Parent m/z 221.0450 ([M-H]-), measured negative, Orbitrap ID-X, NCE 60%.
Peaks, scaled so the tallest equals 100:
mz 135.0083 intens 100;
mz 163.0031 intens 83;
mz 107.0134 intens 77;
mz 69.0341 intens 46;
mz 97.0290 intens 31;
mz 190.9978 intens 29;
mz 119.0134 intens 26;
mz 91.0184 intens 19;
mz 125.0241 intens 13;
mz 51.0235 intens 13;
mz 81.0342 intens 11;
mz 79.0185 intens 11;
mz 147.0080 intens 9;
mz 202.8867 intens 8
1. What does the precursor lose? C3H6O2 (C3H6O2 (methyl acetate or propionic acid)) to 147.0080
2. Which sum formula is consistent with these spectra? C11H10O5
3. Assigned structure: COc1cc2ccc(=O)oc2c(OC)c1O
4. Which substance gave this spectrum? Isofraxidin
